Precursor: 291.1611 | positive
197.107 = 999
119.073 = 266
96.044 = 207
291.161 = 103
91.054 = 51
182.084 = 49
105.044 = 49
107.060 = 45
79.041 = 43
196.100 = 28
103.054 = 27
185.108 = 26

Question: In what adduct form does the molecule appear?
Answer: [M+H]+
Question: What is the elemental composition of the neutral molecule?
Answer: C18H18N4
Question: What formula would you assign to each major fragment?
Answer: 197.107 C13H13N2+; 182.084 C12H10N2+; 119.073 C8H9N+; 105.044 C6H5N2+; 91.054 C7H7+
Question: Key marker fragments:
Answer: 91.054 = benzyl/tropylium
Question: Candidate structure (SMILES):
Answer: c1ccc(NCc2ccc(CNc3ccccn3)cc2)nc1
Question: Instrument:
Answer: Orbitrap ID-X
Question: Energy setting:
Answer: merged NCE 20/30/60
